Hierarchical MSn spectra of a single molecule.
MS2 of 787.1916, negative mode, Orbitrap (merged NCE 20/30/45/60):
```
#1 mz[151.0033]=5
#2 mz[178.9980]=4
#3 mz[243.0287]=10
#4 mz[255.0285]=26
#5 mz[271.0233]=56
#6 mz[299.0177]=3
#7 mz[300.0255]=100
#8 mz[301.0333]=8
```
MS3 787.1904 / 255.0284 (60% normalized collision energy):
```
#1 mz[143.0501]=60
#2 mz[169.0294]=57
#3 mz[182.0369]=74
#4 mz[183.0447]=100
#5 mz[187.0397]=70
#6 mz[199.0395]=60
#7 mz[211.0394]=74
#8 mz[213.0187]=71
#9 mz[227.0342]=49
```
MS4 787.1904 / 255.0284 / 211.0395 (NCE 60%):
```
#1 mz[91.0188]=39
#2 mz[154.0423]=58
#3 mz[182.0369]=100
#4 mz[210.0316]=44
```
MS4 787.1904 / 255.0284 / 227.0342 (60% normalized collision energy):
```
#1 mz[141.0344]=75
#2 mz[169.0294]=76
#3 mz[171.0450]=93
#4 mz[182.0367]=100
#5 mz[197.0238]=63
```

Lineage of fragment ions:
C33H39O22-, minus C19H32O17 gives C14H7O5-, minus CO2 gives C13H7O3-
C33H39O22-, minus C19H32O17 gives C14H7O5-, minus CO gives C13H7O4-
Adduct	[M-H]-
Formula	C33H40O22
Np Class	Shikimates and Phenylpropanoids > Flavonoids
Smiles	O=c1c(OC2OC(CO)C(O)C(O)C2OC2OC(CO)C(O)C(O)C2OC2OC(CO)C(O)C(O)C2O)c(-c2ccc(O)c(O)c2)oc2cc(O)cc(O)c12
